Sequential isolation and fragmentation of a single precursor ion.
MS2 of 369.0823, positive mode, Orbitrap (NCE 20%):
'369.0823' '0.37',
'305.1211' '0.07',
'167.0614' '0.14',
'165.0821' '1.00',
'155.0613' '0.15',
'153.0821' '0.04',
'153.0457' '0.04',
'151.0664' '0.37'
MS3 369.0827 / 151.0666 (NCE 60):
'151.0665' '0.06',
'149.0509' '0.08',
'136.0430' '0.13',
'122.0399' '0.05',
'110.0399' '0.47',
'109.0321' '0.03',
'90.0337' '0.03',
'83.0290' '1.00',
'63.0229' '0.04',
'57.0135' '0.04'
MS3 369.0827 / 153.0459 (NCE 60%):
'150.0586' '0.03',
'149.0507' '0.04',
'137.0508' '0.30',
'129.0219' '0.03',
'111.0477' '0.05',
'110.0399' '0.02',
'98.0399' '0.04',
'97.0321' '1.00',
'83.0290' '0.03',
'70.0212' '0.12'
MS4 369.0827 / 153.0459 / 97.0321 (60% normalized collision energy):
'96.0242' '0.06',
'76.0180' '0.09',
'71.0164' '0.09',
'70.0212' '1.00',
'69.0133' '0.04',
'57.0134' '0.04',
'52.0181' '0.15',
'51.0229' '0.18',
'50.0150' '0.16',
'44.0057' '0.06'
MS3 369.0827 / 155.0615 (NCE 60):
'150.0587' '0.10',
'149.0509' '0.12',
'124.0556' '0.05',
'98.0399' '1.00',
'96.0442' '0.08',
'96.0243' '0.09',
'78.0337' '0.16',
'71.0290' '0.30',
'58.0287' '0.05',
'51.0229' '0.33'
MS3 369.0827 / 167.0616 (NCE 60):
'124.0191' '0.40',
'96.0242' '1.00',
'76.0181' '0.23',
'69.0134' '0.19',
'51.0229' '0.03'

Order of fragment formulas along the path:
C15H15F2N4O3S+, minus C7H7FN2O3S gives C8H8FN2+
C15H15F2N4O3S+, minus C8H9FN2O2S gives C7H6FN2O+, minus C2H2NO gives C5H4FN+
C15H15F2N4O3S+, minus C8H7FN2O2S gives C7H8FN2O+
C15H15F2N4O3S+, minus C7H7FN2O2S gives C8H8FN2O+
1. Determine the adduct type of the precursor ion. [M+H]+
2. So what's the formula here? C15H14F2N4O3S
3. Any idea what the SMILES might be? CN1c2ccc(F)cc2N(CCNC(=O)c2ccncc2F)S1(=O)=O
